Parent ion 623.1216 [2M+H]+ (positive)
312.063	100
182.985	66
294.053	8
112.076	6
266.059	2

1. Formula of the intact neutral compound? C14H14ClNO5
2. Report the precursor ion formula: C28H29Cl2N2O10+
3. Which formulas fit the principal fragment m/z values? 312.063 C14H15ClNO5+; 294.053 C14H13ClNO4+; 182.985 C8H4ClO3+; 112.076 C6H10NO+
4. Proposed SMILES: O=C(O)C1CCCN(C(=O)c2cc(Cl)c3c(c2)OCO3)C1
5. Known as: 1-(7-chloro-1,3-dioxaindane-5-carbonyl)piperidine-3-carboxylic acid
6. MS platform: Bruker timsTOF Pro 2
7. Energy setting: stepped 20/40/60 eV
8. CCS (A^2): 228.5
